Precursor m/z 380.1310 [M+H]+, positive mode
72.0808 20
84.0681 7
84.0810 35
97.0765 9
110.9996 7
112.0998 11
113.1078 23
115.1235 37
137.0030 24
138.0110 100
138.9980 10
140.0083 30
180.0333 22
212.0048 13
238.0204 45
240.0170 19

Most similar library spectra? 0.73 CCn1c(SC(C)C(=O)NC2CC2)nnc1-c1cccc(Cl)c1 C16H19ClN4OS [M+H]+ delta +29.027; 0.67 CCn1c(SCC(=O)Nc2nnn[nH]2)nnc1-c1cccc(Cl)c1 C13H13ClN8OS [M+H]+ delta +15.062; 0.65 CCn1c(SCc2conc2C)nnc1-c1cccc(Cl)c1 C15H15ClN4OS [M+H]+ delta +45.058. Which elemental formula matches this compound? C17H22ClN5OS. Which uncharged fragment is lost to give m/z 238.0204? C7H14N2O. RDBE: 9. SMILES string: CCN1CCN(C(=O)C(C)Sc2nnc(-c3ccc(Cl)cc3)[nH]2)CC1. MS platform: Bruker timsTOF Pro 2. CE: 60 eV. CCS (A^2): 187.4.
